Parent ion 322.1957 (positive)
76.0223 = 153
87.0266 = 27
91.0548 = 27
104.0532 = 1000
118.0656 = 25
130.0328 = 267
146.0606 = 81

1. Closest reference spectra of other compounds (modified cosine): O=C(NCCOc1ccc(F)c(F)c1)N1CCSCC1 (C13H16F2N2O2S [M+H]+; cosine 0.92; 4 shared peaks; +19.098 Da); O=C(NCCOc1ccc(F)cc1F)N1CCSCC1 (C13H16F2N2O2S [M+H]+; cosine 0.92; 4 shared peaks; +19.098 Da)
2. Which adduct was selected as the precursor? [M+H]+
3. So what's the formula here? C17H27N3OS
4. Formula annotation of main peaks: 146.0606 C9H8NO+, 130.0328 C5H8NOS+, 104.0532 C4H10NS+, 76.0223 C2H6NS+
5. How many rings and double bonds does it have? 6
6. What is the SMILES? CCN(CC)Cc1ccc(CNC(=O)N2CCSCC2)cc1
7. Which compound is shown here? N-({4-[(diethylamino)methyl]phenyl}methyl)thiomorpholine-4-carboxamide
8. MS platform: Bruker timsTOF Pro 2
9. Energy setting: 40 eV
10. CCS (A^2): 184.2
